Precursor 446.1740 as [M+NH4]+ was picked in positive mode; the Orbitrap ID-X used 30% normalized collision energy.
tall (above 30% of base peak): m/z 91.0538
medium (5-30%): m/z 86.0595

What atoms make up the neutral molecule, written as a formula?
C22H24N2O5S
Which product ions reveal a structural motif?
91.0538 = benzyl/tropylium
Equivalents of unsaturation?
12
Any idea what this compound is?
benzyl 2-ethyl-3-(4-morpholinylcarbonyl)-1,1-dioxido-2H-1,2-benzothiazin-4-yl ether
Elucidated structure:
CCN1C(C(=O)N2CCOCC2)=C(OCc2ccccc2)c2ccccc2S1(=O)=O
